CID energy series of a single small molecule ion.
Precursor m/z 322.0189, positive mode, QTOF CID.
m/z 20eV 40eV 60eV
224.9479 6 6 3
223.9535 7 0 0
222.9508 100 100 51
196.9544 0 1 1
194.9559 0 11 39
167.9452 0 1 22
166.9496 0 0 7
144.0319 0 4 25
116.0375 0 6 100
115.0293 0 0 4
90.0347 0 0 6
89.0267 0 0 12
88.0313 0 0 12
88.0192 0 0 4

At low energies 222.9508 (C8H4BrN2O+) dominates the spectrum; 116.0375 (C7H4N2+) does so at high energies.
ADDUCT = [M+H]+
FRAGMENTS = 222.9508 C8H4BrN2O+; 194.9559 C7H4BrN2+; 144.0319 C8H4N2O+; 116.0375 C7H4N2+; 89.0267 C6H3N+
FORMULA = C13H12BrN3O2
SMILES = O=C(NC1C2COCC21)c1cnn2cccc(Br)c12
NAME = 4-bromo-N-[(1R,5S,6R)-3-oxabicyclo[3.1.0]hexan-6-yl]pyrazolo[1,5-a]pyridine-3-carboxamide
